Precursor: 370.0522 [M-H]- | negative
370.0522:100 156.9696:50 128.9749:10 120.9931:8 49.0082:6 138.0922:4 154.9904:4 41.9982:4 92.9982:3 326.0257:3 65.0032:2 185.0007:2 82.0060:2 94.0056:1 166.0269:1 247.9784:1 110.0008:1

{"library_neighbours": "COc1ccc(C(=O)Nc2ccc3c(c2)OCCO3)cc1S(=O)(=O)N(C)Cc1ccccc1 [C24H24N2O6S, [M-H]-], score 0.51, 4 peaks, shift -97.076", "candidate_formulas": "C16H18ClNO5S (+0.1 ppm), C11H19Cl2N5O3S (+2.5 ppm), C17H10F5NO3 (+3.8 ppm); 77 CHNOPSFCl formulas within 5 ppm", "formula": "C16H18ClNO5S", "smiles": "O=C(CC1CCC2CC12)NS(=O)(=O)c1cc2c(cc1Cl)OCCO2", "instrument": "Orbitrap ID-X, MSn scans merged into one pseudo-MS2", "collision_energy": "NCE 20/40/45/60 merged"}
